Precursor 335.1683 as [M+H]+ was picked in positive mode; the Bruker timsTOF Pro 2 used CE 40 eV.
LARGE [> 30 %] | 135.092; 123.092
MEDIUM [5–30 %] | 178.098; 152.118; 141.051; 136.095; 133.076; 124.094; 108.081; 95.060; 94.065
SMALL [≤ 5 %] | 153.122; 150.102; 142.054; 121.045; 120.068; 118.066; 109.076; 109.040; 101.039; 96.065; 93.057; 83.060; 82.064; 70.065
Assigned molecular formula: C17H20F2N4O
Which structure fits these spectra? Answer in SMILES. Cn1cc(C2CCN(C(=O)NCCc3ccc(F)c(F)c3)C2)cn1
